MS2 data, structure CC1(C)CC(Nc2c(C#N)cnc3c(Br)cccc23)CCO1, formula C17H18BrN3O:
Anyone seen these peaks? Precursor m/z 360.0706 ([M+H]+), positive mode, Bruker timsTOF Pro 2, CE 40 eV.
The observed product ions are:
m/z:83.086 | h:5
m/z:169.064 | h:9
m/z:246.987 | h:13
m/z:247.982 | h:100
m/z:273.998 | h:33
m/z:285.997 | h:3
m/z:304.009 | h:4
CCS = 178.1
